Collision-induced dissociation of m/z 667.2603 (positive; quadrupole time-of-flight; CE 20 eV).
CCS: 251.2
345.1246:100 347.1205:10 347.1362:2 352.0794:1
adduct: [2M+Na]+
formula: C16H22N2O3S
precursor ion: C32H44N4NaO6S2+
rdbe: 7
